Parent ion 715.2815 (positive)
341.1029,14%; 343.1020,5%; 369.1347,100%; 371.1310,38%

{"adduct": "[2M+Na]+", "formula": "C19H23ClN2O2", "precursor_ion": "C38H46Cl2N4NaO4+", "instrument": "Bruker timsTOF Pro 2", "collision_energy": "60 eV", "ccs": "261.5"}
